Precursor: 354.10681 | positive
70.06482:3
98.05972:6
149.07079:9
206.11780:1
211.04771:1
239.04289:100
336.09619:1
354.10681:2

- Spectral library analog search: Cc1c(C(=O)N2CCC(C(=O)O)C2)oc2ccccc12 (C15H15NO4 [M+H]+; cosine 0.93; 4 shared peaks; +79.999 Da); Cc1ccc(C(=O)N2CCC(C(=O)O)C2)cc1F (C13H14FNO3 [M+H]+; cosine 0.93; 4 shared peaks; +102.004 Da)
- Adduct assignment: [M+H]+
- Formula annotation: C16H14F3N3O3
- State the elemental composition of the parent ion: C16H15F3N3O3+
- What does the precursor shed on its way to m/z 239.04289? C5H9NO2
- Any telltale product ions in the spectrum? 70.06482 = pyrrolinium (proline/pyrrolidine immonium)
- Annotated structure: O=C(O)C1CCN(C(=O)c2cccc(-n3ccc(C(F)(F)F)n3)c2)C1
- Which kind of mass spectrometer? Orbitrap ID-X
- Collision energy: NCE 30%
